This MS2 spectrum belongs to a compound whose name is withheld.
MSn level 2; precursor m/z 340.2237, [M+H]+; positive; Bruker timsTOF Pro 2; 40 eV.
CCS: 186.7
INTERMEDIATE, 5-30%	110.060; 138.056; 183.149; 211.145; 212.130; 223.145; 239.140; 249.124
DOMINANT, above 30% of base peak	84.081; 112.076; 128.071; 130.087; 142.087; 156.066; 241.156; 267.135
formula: C17H29N3O4
smiles: CC(C)CNC(=O)N1CCCC(C(=O)N2CCC(C(=O)O)CC2)C1
